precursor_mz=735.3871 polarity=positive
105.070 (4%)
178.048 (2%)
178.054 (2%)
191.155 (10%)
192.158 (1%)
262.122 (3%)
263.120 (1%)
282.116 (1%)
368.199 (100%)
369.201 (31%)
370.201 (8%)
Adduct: [2M+H]+
Based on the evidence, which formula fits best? C21H25N3O3
Identify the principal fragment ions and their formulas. 368.199 C21H26N3O3+; 191.155 C12H19N2+; 105.070 C8H9+
Annotated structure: CC(=O)Nc1ccc(O)c(C(=O)N2CCN(Cc3cccc(C)c3)CC2)c1
Which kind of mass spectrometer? Bruker timsTOF Pro 2
Collision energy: 40 eV
Collision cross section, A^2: 286.4
